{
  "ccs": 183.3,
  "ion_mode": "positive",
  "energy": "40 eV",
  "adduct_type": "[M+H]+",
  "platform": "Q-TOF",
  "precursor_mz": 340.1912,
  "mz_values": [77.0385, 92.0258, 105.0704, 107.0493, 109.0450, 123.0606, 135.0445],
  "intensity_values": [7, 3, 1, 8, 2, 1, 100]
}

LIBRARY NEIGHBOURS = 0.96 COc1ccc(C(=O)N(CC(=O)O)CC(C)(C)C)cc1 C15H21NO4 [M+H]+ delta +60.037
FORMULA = C21H25NO3
FRAGMENTS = 135.0445 C8H7O2+; 107.0493 C7H7O+; 77.0385 C6H5+
DIAGNOSTIC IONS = 135.0445 = methylenedioxybenzyl or methoxybenzoyl, 77.0385 = phenyl
SMILES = COc1ccc(C(=O)NCC2(c3ccccc3C)CCOCC2)cc1
